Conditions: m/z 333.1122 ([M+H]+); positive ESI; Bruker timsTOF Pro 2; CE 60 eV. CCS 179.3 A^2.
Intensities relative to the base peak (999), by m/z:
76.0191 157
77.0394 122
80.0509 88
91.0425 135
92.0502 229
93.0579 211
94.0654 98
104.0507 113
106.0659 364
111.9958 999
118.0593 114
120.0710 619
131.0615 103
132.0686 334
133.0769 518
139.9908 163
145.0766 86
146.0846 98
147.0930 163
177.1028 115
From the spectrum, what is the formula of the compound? C16H17ClN4O2. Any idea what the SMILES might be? O=C(NCc1cccc(N2CCOCC2)n1)c1cncc(Cl)c1.
